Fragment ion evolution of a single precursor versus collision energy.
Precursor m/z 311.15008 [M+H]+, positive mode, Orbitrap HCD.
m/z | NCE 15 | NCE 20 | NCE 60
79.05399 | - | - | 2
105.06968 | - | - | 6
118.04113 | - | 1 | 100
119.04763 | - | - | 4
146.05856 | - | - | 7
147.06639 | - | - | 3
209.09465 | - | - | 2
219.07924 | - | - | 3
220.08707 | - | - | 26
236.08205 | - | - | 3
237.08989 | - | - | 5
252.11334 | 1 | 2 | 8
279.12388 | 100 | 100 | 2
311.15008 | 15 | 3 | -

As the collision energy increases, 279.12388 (C16H15N4O+) gives way to 118.04113 (C8H6O+) as the dominant ion.
Fragments	279.12388 C16H15N4O+, 118.04113 C8H6O+
Formula	C17H18N4O2
Smiles	COc1ccccc1C(CNc1ncnc2cnccc12)OC
